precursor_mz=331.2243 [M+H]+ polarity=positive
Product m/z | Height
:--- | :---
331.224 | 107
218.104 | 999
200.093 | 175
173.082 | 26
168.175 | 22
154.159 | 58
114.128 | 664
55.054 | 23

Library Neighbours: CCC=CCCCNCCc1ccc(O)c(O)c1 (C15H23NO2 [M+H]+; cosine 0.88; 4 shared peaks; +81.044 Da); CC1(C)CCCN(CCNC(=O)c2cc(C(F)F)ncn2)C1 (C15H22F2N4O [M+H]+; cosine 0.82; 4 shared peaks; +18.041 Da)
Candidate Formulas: C17H26N6O (+0.6 ppm), C17H34N2S2 (+2.1 ppm), C15H31N4O2P (-4.4 ppm); 11 CHNOPSFCl formulas within 5 ppm
Formula: C17H26N6O
Groups: amide, tertiary amine, piperidine, imidazole, pyrimidine
Smiles: CC1CC(C)CN(C(C)(C)CNC(=O)c2ncnc3nc[nH]c23)C1
Instrument: Orbitrap ID-X
Collision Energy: 30% (normalized)
